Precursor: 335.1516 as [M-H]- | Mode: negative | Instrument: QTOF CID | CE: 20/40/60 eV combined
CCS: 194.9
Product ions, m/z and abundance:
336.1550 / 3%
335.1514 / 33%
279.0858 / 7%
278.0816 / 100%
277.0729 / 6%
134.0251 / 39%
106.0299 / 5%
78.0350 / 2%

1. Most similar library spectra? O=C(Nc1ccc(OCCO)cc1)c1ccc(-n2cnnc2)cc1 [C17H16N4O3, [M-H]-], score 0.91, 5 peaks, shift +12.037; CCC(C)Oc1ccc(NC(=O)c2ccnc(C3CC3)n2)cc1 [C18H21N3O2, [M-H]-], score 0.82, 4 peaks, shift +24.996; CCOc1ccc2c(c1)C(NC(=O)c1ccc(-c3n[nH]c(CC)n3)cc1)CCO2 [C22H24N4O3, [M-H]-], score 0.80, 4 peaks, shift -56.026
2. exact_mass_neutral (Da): 336.1586
3. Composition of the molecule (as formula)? C19H20N4O2
4. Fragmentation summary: 278.0816 C15H10N4O2-, 277.0729 C15H9N4O2-, 134.0251 C7H4NO2-, 106.0299 C6H4NO-
5. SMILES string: CCC(C)Oc1ccc(NC(=O)c2ccc(-n3cnnc3)cc2)cc1
